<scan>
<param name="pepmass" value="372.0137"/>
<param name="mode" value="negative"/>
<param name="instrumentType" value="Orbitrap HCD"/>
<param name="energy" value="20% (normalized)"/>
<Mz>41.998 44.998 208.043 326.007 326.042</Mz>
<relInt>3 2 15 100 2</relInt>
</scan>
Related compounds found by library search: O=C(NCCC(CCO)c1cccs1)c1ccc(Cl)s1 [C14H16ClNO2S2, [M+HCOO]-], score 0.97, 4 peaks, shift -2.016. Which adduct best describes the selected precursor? [M+HCOO]-. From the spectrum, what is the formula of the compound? C14H14ClNO2S2. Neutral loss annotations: CH2O2 (formic acid from the adduct) to 326.007. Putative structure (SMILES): O=C(NCC1(O)CCCc2sccc21)c1ccc(Cl)s1.
